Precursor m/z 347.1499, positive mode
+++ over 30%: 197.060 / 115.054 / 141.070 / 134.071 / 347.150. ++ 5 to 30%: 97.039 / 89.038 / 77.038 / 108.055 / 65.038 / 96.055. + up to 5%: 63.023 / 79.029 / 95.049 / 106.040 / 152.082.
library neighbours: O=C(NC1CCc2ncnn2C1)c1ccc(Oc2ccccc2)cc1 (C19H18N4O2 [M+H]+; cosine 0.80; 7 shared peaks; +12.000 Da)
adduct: [M+H]+
neutral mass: 346.1430
formula: C20H18N4O2
fragments: 197.060 C13H9O2+; 141.070 C11H9+; 134.071 C7H8N3+; 108.055 C5H6N3+; 97.039 C4H5N2O+; 89.038 C7H5+; 77.038 C6H5+; 65.038 C5H5+
rdbe: 14
groups: amide; benzene ring; pyrimidine
smiles: O=C(c1ccc(Oc2ccccc2)cc1)N1CC(Nc2ncccn2)C1
instrument: Orbitrap ID-X, MSn scans merged into one pseudo-MS2
collision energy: stepped or merged NCE 20/40/45/60
